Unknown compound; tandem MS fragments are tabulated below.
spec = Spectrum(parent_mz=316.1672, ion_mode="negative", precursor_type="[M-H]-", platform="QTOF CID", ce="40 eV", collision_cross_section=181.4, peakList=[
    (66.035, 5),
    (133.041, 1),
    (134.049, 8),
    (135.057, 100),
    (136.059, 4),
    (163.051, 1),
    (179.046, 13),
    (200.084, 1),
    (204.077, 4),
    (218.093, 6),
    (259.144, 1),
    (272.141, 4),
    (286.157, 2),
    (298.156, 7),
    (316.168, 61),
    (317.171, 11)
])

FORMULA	C17H23N3O3
GROUPS	amide, morpholine, pyrimidine
NAME	2-cyclopropyl-6-{1-oxa-4-azaspiro[5.5]undecane-4-carbonyl}-3,4-dihydropyrimidin-4-one
SMILES	O=C(c1cc(=O)[nH]c(C2CC2)n1)N1CCOC2(CCCCC2)C1
